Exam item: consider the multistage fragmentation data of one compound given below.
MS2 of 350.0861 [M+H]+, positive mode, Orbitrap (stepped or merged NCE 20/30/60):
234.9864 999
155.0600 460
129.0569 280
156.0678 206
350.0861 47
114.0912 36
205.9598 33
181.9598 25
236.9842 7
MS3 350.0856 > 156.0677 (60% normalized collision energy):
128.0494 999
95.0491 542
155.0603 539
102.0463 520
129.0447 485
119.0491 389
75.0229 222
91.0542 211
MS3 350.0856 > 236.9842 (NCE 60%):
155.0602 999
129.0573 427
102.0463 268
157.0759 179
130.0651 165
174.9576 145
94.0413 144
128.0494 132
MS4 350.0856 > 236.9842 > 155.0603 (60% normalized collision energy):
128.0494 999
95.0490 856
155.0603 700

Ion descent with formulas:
C16H21BrN3O+ -(C6H13BrNO)-> C10H8N2+
Q: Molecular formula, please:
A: C16H20BrN3O
Q: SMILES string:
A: CCC1CN(Cc2cnn(-c3ccc(Br)cc3)c2)CC1O
